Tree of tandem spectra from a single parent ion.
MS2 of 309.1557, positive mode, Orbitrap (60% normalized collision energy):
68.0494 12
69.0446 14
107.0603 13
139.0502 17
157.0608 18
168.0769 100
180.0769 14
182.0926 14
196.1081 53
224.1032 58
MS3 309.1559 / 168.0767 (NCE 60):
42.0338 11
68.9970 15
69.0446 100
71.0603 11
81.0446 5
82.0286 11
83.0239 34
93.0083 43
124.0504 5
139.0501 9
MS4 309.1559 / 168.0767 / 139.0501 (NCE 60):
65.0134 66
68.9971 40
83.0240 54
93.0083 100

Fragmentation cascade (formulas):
C14H21N4O4+, minus C7H11NO2 gives C7H10N3O2+, minus CH3N gives C6H7N2O2+
Name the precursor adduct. [M+H]+. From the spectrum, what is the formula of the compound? C14H20N4O4. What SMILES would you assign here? COc1cc(OC)nc(N2CCOC(C(=O)NC3CC3)C2)n1. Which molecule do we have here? N-cyclopropyl-4-(4,6-dimethoxypyrimidin-2-yl)morpholine-2-carboxamide.
